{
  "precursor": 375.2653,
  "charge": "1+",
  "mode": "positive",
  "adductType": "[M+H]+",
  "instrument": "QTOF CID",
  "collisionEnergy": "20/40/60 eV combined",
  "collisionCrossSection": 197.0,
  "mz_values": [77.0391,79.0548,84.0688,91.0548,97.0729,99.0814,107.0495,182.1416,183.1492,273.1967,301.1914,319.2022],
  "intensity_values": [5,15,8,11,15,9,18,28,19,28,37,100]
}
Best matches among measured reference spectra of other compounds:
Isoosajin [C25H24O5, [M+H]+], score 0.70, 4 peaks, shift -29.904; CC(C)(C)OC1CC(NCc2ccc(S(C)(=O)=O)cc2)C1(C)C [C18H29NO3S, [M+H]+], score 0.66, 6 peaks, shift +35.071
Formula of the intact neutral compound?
C22H34N2O3
Molecule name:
2-(tert-butoxy)-1-{4-[(oxan-4-yl)methyl]piperazin-1-yl}-2-phenylethan-1-one
Structural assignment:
CC(C)(C)OC(C(=O)N1CCN(CC2CCOCC2)CC1)c1ccccc1
